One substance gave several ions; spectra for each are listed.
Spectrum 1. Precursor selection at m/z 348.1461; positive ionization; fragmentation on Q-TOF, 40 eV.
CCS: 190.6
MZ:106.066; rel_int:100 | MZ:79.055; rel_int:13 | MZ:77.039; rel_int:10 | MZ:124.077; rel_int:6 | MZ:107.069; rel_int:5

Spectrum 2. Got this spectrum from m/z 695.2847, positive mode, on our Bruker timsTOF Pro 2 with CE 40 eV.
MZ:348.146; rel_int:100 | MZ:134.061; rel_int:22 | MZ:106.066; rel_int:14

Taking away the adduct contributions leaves 347.1388 from 348.1461 as [M+H]+; 347.1387 from 695.2847 as [2M+H]+.
- Neutral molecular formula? C19H17N5O2
- Main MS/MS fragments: from the [M+H]+ precursor, 106.066 C7H8N+; 79.055 C6H7+; 77.039 C6H5+
- Proposed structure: Cc1ccc(-c2nc(-c3cccc(-n4c(C)c[nH]c4=O)c3)no2)nc1C
